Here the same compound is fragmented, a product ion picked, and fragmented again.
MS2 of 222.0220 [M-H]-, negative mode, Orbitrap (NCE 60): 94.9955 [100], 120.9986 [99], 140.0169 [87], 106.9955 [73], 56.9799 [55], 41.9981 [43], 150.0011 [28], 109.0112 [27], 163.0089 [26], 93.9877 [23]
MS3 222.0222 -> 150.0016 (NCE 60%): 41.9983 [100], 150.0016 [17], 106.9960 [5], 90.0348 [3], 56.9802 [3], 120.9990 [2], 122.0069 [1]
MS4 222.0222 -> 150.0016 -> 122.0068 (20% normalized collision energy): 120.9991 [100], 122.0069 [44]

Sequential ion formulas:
C10H8NO3S- -(C3H4O2)-> C7H4NOS- -(CO)-> C6H4NS-
Question: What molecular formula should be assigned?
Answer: C10H9NO3S
Question: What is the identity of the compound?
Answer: 4-oxo-2,3,4,5-tetrahydro-1,5-benzothiazepine-7-carboxylic acid
Question: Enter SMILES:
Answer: O=C1CCSc2ccc(C(=O)O)cc2N1
